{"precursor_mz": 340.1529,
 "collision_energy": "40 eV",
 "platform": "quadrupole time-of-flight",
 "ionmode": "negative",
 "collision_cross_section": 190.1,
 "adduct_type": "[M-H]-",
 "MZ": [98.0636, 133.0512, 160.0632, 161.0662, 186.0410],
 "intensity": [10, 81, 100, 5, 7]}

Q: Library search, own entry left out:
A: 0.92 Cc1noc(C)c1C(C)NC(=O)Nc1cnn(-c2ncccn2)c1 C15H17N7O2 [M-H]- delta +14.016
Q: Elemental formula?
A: C16H19N7O2
Q: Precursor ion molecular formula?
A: C16H18N7O2-
Q: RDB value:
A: 11
Q: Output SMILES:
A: C(C)c1onc(CC)c1CNC(=O)Nc1cnn(-c2ncccn2)c1
